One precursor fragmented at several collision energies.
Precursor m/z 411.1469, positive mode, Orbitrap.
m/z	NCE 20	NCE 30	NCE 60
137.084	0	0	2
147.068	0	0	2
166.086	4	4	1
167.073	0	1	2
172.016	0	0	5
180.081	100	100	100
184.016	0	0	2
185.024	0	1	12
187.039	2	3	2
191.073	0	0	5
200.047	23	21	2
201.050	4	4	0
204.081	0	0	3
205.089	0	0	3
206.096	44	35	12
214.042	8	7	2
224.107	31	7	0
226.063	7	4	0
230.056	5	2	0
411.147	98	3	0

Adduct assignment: [M+H]+. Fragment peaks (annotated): 224.107 C15H14NO+; 206.096 C15H12N+; 200.047 C9H11ClNO2+; 180.081 C13H10N+. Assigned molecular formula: C23H23ClN2O3. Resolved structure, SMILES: COc1cc(NCC(O)Cn2c3ccccc3c3ccccc32)c(OC)cc1Cl.
